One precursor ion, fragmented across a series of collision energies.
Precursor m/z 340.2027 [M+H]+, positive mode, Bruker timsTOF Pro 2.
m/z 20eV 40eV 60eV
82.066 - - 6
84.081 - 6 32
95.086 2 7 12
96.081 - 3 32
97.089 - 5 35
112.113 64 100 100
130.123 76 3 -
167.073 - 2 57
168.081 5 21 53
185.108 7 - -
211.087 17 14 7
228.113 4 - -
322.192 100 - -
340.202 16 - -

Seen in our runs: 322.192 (C20H24N3O+) tops the low-energy scan, 112.113 (C7H14N+) tops the high-energy scan.
FORMULA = C20H25N3O2
SMILES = CC(C)(O)C1CCCN1C(=O)NCc1cccc(-c2ccccn2)c1
